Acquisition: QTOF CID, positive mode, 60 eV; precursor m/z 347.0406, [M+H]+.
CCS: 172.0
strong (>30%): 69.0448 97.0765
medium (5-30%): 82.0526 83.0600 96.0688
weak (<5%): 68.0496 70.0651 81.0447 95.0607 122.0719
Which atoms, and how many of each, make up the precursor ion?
C12H16ClN4O2S2+
Dominant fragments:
97.0765 C5H9N2+, 96.0688 C5H8N2+, 83.0600 C4H7N2+, 82.0526 C4H6N2+, 81.0447 C4H5N2+, 70.0651 C4H8N+, 69.0448 C3H5N2+
m/z 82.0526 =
C4H6N2+
Formula:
C12H15ClN4O2S2
Number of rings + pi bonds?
7
What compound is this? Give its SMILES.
CN1CCN(S(=O)(=O)c2ccc(Cl)s2)CC1c1ncc[nH]1
Name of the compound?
4-[(5-chlorothiophen-2-yl)sulfonyl]-2-(1H-imidazol-2-yl)-1-methylpiperazine
